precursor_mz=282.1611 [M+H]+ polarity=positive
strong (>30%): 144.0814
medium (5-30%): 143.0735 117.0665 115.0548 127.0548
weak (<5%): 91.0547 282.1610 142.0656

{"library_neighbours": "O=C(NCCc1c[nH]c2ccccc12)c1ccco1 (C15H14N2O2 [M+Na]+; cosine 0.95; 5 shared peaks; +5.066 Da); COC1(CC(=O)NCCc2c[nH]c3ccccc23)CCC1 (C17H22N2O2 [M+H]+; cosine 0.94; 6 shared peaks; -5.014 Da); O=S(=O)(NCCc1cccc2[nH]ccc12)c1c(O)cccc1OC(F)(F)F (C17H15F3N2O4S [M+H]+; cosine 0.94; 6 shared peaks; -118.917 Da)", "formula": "C17H19N3O", "fragments": "144.0814 C10H10N+; 143.0735 C10H9N+; 127.0548 C10H7+; 115.0548 C9H7+", "smiles": "N#CC1(C(=O)NCCc2c[nH]c3ccccc23)CCCC1", "name": "1-cyano-N-[2-(1H-indol-3-yl)ethyl]cyclopentane-1-carboxamide", "instrument": "Bruker timsTOF Pro 2", "collision_energy": "stepped 20/40/60 eV"}
